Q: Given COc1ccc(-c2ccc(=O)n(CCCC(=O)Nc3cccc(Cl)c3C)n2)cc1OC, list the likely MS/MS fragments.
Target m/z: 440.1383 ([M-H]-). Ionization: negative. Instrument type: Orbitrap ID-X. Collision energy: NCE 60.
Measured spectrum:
216.053: 100 / 173.024: 61 / 188.047: 45 / 205.014: 41 / 146.037: 23 / 231.077: 21 C12H11N2O3- / 147.045: 17 / 201.030: 13 / 175.039: 12 / 162.032: 7 / 163.039: 5 / 177.019: 4
